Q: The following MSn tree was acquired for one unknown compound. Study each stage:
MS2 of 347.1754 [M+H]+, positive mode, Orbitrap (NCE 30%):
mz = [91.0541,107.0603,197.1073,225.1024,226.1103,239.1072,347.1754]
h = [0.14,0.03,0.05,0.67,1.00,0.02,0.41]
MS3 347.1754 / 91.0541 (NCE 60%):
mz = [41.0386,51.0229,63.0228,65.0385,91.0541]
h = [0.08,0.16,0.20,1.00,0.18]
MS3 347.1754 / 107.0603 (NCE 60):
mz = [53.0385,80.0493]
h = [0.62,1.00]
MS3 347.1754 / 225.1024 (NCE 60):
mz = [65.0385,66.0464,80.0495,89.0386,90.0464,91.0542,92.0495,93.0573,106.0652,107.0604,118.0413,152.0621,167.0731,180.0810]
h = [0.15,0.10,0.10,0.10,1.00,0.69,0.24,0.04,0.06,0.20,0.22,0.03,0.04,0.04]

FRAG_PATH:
C22H23N2O2+, minus C15H16N2O2 gives C7H7+
C22H23N2O2+, minus C16H16O2 gives C6H7N2+
C22H23N2O2+, minus C8H10O gives C14H13N2O+
Question: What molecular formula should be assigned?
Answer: C22H22N2O2
Question: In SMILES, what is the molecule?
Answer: Cc1ccc(OCc2ccc(C(=O)NCc3cccnc3)cc2)cc1C
Question: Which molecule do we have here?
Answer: 4-[(3,4-dimethylphenoxy)methyl]-N-(pyridin-3-ylmethyl)benzamide
